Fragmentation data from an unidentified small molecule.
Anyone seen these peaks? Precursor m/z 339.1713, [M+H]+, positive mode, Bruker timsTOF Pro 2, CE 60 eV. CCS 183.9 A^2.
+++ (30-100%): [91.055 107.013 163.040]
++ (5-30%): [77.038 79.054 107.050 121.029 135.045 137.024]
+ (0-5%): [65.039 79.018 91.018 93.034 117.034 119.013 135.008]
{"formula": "C20H22N2O3", "groups": "amide; tertiary amine; benzene ring; pyrrolidine", "smiles": "c1(C(=O)NC2CCN(Cc3ccccc3)C2)cccc2c1OCCO2"}
